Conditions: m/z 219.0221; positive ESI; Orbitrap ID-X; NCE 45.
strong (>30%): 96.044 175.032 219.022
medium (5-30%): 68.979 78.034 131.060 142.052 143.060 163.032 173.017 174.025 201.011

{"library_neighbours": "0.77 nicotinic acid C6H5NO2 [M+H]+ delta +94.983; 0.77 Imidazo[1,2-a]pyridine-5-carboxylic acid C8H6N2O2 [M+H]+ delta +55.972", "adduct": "[M+H]+", "candidate_formulas": "C10H6N2O2S (-0.8 ppm), C9H8ClFO3 (+1.0 ppm), C7H10ClF3S (+2.0 ppm), C5H9F2O5P (-3.4 ppm), C6H9ClF2O4 (-4.2 ppm); 10 CHNOPSFCl formulas within 5 ppm", "formula": "C10H6N2O2S", "smiles": "O=C(O)c1cc2c(nc3ccccn32)s1"}
